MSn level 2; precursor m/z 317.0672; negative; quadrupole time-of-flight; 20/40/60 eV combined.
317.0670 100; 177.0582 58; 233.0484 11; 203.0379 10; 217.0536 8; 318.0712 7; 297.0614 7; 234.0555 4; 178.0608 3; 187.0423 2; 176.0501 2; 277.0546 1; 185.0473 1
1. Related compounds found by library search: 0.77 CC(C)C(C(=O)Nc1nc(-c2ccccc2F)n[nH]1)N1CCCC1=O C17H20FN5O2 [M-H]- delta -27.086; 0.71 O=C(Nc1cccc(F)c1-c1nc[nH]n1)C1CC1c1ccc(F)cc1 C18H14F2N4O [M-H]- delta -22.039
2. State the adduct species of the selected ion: [M-H]-
3. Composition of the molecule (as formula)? C12H10F4N4O2
4. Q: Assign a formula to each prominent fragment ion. 233.0484 C10H6FN4O2-; 203.0379 C9H4FN4O-; 177.0582 C8H6FN4-
5. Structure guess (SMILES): O=C(COCC(F)(F)F)Nc1nc(-c2ccccc2F)n[nH]1
6. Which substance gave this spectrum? N-[3-(2-fluorophenyl)-1H-1,2,4-triazol-5-yl]-2-(2,2,2-trifluoroethoxy)acetamide
